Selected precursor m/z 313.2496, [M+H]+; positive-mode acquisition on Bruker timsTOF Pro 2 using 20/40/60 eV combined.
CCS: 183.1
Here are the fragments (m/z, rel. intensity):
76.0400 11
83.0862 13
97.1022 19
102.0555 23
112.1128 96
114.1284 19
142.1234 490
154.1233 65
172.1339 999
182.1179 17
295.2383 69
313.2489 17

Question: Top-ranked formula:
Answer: C17H32N2O3
Question: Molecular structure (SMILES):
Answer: C(C)(C)CC(CN)CC(=O)OCC(=O)N1C(C)CCCC1C
